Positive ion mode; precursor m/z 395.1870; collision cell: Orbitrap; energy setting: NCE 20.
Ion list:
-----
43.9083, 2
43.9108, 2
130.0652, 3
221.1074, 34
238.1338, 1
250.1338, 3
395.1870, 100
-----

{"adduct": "[M+H]+", "neutral_mass": "394.1794", "precursor_ion": "C25H23N4O+", "fragments": "221.1074 C15H13N2+; 130.0652 C9H8N+", "formula": "C25H22N4O", "rdbe": "17", "groups": "amide, benzene ring, indole, imidazole", "smiles": "O=C(Cn1ccc2ccccc21)NC(Cc1ccccc1)c1nc2ccccc2[nH]1"}
